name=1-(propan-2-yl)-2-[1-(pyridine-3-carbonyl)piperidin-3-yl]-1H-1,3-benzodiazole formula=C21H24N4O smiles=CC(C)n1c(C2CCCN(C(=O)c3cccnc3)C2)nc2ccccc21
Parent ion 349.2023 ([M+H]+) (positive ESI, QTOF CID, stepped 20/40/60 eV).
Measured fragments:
Abundant (30-100%): m/z 185.108 [C12H13N2+], 349.204 [C21H25N4O+]
Less abundant (5-30%): m/z 78.035 [C5H4N+], 106.030 [C6H4NO+], 170.084 [C11H10N2+], 307.156 [C18H19N4O+]
Low abundance (0-5%): m/z 169.077 [C11H9N2+]
Collision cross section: 185.8
